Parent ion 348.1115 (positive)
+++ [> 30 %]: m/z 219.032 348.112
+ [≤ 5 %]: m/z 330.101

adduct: [M+H]+
neutral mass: 347.1037
formula: C17H18ClN3O3
fragments: 330.101 C17H17ClN3O2+, 219.032 C11H8ClN2O+
rdbe: 10
smiles: Cc1c(C(=O)N2CCCC(C(=O)O)C2)cnn1-c1cccc(Cl)c1
name: 1-[1-(3-chlorophenyl)-5-methyl-1H-pyrazole-4-carbonyl]piperidine-3-carboxylic acid
instrument: Bruker timsTOF Pro 2
collision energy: 20 eV
ccs: 183.4
